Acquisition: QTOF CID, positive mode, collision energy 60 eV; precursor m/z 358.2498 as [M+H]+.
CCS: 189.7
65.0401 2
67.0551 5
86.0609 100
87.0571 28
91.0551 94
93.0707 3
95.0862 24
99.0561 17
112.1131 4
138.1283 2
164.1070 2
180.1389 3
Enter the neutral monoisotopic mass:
357.2416
Molecular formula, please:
C21H31N3O2
Label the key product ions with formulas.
91.0551 C7H7+; 87.0571 C3H7N2O+; 86.0609 C4H8NO+
Rings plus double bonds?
8
Give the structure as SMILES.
c1ccccc1C(CC)NC(=O)N1CCN(C(C)=O)C2(CCCCC2)C1
Proper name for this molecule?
1-acetyl-N-[(1S)-1-phenylpropyl]-1,4-diazaspiro[5.5]undecane-4-carboxamide
